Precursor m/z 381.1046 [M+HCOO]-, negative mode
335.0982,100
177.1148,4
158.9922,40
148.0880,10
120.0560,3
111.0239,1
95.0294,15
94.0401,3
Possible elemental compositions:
C13H20O10 (+2.2 ppm), C15H17FN4O2S (+2.3 ppm), C14H19ClF6 (-4.6 ppm), C7H16ClF3N8O2 (+8.1 ppm), C14H25ClN2OS2 (-9.8 ppm); 84 CHNOPSFCl formulas within 10 ppm
Which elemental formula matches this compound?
C15H17FN4O2S
Molecular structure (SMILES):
c1ccc(S(=O)(=O)N2CCC(Nc3cccnn3)CC2)cc1F
MS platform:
Bruker timsTOF Pro 2
Which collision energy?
20/40/60 eV combined
Collision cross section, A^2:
182.4
